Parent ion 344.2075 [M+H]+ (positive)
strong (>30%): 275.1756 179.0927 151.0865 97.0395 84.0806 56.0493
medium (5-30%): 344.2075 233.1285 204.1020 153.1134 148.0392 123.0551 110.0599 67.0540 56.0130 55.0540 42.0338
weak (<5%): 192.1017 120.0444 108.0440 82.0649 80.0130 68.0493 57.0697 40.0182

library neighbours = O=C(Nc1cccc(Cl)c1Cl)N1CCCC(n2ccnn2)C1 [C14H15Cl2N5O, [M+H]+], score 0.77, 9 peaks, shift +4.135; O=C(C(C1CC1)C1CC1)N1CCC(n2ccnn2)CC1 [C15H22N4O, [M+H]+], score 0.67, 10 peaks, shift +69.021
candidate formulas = C13H26ClN9 (+0.7 ppm), C14H30FNO7 (-1.2 ppm), C18H25N5O2 (-1.8 ppm), C17H29NO6 (+2.1 ppm), C15H31F2NO3S (+2.8 ppm); 15 CHNOPSFCl formulas within 5 ppm
formula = C18H25N5O2
fragments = 275.1756 C16H23N2O2+; 233.1285 C13H17N2O2+; 179.0927 C8H11N4O+; 151.0865 C8H11N2O+; 97.0395 C4H5N2O+; 84.0806 C5H10N+; 56.0493 C3H6N+; 55.0540 C4H7+
groups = urea, benzene ring, piperidine
smiles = C(CCC)Oc1ccc(NC(=O)N2CCC(n3ccnn3)CC2)cc1
instrument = Orbitrap ID-X, MSn scans merged into one pseudo-MS2
collision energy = stepped or merged NCE 20/30/40/60
